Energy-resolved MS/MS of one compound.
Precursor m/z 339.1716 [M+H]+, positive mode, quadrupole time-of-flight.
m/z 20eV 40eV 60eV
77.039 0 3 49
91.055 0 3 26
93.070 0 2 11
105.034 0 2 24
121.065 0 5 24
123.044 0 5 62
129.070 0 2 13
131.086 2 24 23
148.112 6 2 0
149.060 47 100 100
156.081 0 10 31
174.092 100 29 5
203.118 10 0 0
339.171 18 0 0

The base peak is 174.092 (C11H12NO+) when the collision energy is low and 149.060 (C9H9O2+) when it is high.
- What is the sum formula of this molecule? C20H22N2O3
- Translate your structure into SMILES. Cc1cccc2c1CCN(C(=O)NCc1ccc3c(c1)OCCO3)C2
